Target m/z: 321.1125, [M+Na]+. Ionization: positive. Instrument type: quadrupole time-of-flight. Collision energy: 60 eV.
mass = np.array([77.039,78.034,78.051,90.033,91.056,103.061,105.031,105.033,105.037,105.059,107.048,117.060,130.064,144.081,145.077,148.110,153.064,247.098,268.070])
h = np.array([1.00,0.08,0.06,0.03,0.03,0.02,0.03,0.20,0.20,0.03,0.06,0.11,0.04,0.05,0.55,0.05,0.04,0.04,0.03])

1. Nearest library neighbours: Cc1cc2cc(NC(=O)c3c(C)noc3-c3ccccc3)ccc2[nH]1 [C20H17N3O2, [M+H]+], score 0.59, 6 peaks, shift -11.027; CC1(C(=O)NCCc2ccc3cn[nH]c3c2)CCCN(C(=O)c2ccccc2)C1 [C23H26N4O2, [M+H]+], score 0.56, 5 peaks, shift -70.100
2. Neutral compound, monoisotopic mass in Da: 298.1230
3. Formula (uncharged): C16H15FN4O
4. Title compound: N-{[1-(4-fluorophenyl)-1H-pyrazol-3-yl]methyl}-2-methyl-1H-pyrrole-3-carboxamide
5. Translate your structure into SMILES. c1cc(F)ccc1-n1ccc(CNC(=O)c2cc[nH]c2C)n1
